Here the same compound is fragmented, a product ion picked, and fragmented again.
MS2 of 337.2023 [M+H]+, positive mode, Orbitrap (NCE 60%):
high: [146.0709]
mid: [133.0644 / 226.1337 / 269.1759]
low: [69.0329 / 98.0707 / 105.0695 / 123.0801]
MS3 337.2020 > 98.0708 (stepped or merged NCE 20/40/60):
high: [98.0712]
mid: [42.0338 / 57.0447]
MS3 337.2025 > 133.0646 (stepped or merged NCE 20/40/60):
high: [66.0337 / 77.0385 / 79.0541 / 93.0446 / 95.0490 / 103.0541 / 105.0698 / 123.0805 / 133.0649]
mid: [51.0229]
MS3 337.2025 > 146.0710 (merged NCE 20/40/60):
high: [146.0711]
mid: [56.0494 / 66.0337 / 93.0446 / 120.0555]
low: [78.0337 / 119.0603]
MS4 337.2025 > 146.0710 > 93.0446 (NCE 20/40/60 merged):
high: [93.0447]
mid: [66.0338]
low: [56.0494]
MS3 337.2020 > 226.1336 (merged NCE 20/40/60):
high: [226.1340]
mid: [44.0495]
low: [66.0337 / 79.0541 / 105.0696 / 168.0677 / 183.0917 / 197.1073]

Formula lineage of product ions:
C20H25N4O+ -(C11H16N4)-> C9H9O+
C20H25N4O+ -(C12H17NO)-> C8H8N3+ -(C3H3N)-> C5H5N2+
Deduce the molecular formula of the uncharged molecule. C20H24N4O. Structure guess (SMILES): Cc1cc(C)cc(C(=O)NCCc2nc3cccnc3n2C(C)C)c1. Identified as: 3,5-DIMETHYL-N-{2-[3-(PROPAN-2-YL)-3H-IMIDAZO[4,5-B]PYRIDIN-2-YL]ETHYL}BENZAMIDE.
